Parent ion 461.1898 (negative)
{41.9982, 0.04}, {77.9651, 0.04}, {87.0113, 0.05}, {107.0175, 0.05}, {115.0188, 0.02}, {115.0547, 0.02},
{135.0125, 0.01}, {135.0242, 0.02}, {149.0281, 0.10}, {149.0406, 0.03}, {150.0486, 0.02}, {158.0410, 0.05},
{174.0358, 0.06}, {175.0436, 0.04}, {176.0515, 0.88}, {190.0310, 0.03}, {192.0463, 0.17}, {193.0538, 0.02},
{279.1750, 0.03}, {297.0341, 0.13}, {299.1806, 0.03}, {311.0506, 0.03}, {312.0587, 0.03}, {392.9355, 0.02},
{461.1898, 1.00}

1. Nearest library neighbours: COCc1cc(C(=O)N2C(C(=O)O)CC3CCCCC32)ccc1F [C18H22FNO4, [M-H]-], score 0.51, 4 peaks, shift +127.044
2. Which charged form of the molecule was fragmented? [M-H]-
3. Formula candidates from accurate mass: C24H31FN2O4S (-3.9 ppm), C18H39ClN2O5S2 (-3.9 ppm), C15H33F2N6O4PS (-4.1 ppm); 109 CHNOPSFCl formulas within 5 ppm
4. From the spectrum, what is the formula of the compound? C24H31FN2O4S
5. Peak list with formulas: 192.0463 C10H7FNO2-, 176.0515 C10H7FNO-, 174.0358 C10H5FNO-, 158.0410 C10H5FN-, 77.9651 NO2S-, 41.9982 CNO-
6. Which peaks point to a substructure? 41.9982 = cyanate
7. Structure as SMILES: O=C(NS(=O)(=O)N1CCC1)c1cc(C2CC2)c(OCC23CC4CC(CC(C4)C2)C3)cc1F
8. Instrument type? Orbitrap ID-X, MSn scans merged into one pseudo-MS2
9. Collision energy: NCE 20/40/60 merged
